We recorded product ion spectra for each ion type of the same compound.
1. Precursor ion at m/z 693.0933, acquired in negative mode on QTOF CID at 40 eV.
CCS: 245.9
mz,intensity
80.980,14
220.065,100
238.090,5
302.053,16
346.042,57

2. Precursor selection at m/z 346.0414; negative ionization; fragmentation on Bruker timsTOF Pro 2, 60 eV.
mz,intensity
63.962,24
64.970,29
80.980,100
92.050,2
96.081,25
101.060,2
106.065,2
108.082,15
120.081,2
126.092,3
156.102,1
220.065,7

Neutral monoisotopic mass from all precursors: 347.0503 from 693.0933 as [2M-H]-, 347.0487 from 346.0414 as [M-H]-.
formula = C13H17NO6S2
fragments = from the [2M-H]- precursor, 302.053 C12H16NO4S2-; 220.065 C8H14NO4S-; 80.980 C4HS-
smiles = O=C(O)c1csc(S(=O)(=O)N2CCOC3(CCOCC3)C2)c1
